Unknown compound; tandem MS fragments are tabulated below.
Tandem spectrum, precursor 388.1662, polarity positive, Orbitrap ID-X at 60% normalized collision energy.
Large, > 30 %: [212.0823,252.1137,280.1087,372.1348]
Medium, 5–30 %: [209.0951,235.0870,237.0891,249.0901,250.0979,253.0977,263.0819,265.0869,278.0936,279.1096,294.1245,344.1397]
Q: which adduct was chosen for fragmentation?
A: [M+H]+
Q: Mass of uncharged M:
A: 387.1583
Q: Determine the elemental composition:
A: C23H21N3O3
Q: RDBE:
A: 15
Q: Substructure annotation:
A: methoxy; aniline nitrogen; benzene ring; pyrimidine
Q: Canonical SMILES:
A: COc1cc2ncnc(Nc3ccc(Oc4ccccc4)cc3C)c2cc1OC
Q: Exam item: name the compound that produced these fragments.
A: APS-2-79
